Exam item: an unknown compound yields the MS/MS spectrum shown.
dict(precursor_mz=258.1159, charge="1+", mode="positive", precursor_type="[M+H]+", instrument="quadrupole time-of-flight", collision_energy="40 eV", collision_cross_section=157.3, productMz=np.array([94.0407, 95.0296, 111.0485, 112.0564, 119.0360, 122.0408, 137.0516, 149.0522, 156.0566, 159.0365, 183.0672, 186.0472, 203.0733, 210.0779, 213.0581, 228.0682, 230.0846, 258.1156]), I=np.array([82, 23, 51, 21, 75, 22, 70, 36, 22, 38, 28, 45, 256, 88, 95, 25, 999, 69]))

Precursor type [M+H]+; M(neutral) = 258.1159 - 1.0073 = 257.1086 Da.
Searched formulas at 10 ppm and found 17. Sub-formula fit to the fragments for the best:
C13H12FN5 +3.7 ppm, 100%
C6H20N5O2PS +4.2 ppm, 81%
C12H16FNO4 +8.9 ppm, 81%
Taking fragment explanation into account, C13H12FN5 ranks highest (+3.7 ppm; RDBE 10).
Reading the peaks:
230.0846 C11H9FN5+, loss of ethylene (C2H4)
213.0581 C11H6FN4+, loss of C2H7N
210.0779 C11H8N5+, loss of C2H5F
119.0360 C5H3N4+, loss of C8H10FN
111.0485 C6H6FN+, loss of C7H7N4
The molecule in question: 9-ethyl-N-(4-fluorophenyl)-9H-purin-6-amine (C13H12FN5), SMILES CCn1cnc2c(Nc3ccc(F)cc3)ncnc21.
